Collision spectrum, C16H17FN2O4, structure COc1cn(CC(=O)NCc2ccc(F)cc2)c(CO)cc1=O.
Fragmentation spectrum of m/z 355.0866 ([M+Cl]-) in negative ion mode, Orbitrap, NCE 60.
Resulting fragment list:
m/z,Intensität,Zuordnung
96.0453,0.402,C5H6NO-
106.0299,0.389,C6H4NO-
108.0460,0.117,C6H6NO-
109.0169,0.194,
122.0248,0.451,C6H4NO2-
123.0326,0.382,
124.0405,0.447,C6H6NO2-
138.0561,1.000,C7H8NO2-
139.0275,0.204,
154.0508,0.132,C7H8NO3-
